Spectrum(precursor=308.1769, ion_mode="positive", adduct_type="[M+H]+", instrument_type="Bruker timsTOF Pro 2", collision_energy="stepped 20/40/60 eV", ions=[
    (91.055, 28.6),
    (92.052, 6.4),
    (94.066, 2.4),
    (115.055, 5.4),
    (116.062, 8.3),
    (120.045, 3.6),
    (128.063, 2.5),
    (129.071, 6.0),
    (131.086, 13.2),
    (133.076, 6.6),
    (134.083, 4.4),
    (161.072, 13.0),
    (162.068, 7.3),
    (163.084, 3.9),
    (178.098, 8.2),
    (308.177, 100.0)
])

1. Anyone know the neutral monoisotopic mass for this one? 307.1685
2. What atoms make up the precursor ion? C19H22N3O+
3. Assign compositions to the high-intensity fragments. 161.072 C9H9N2O+, 131.086 C10H11+, 91.055 C7H7+
4. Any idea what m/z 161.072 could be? C9H9N2O+
5. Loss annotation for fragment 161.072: C10H13N
6. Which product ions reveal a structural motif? 91.055 = benzyl/tropylium
7. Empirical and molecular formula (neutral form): C19H21N3O
8. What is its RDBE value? 11
9. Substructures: amide, benzene ring, pyrimidine
10. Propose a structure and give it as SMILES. O=C(NCC1CC1c1ccccc1)c1cnc(C)nc1C1CC1
11. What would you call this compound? 4-cyclopropyl-2-methyl-N-{[(1R,2R)-2-phenylcyclopropyl]methyl}pyrimidine-5-carboxamide
